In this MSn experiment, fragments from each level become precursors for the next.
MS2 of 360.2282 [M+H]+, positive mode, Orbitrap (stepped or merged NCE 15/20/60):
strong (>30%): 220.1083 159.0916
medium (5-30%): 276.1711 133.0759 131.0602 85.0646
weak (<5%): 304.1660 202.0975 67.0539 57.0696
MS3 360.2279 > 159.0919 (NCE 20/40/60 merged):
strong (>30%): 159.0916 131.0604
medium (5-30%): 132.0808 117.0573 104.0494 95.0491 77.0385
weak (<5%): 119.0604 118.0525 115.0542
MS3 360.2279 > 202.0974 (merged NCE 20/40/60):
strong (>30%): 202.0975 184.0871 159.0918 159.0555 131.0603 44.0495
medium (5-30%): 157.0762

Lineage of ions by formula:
C20H30N3O3+ -(C10H19NO3)-> C10H11N2+
C20H30N3O3+ -(C9H18O2)-> C11H12N3O+
Chemical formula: C20H29N3O3. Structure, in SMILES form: CC(Cc1cccc2c1cnn2C1CCCCO1)NC(=O)OC(C)(C)C.
